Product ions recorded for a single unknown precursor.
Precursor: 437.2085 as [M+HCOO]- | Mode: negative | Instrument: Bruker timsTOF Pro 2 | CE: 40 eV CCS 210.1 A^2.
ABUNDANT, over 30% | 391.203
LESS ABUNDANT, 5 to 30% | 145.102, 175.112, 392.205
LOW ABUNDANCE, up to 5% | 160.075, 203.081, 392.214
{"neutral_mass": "392.2100", "neutral_losses": "CH2O2 (formic acid from the adduct) to 391.203", "formula": "C24H28N2O3", "rdbe": "12", "name": "1-methyl-N-{[4-(2-methylphenyl)oxan-4-yl]methyl}-2-oxo-1,2,3,4-tetrahydroquinoline-6-carboxamide", "smiles": "c12cc(C(=O)NCC3(c4ccccc4C)CCOCC3)ccc1N(C)C(=O)CC2"}
